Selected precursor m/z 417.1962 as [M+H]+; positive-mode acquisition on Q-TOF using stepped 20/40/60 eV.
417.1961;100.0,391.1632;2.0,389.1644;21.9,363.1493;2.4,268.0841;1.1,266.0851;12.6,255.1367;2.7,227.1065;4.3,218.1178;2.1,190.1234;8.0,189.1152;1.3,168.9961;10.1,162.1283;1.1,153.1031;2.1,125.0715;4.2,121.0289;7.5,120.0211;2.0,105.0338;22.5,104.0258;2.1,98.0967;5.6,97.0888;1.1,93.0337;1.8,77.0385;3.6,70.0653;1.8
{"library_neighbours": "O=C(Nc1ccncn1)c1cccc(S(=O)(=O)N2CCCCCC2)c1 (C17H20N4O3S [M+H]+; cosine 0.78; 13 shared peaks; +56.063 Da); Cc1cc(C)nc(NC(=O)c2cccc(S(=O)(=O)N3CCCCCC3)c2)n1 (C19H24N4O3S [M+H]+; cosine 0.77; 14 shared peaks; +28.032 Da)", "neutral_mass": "416.1882", "candidate_formulas": "C21H28N4O3S (+1.7 ppm), C11H29FN10O2S2 (-2.7 ppm), C16H26ClFN8O2 (+9.1 ppm); 126 CHNOPSFCl formulas within 10 ppm", "formula": "C21H28N4O3S", "precursor_ion": "C21H29N4O3S+", "smiles": "Cn1nc(C2CCC2)cc1NC(=O)c1cccc(S(=O)(=O)N2CCCCCC2)c1"}
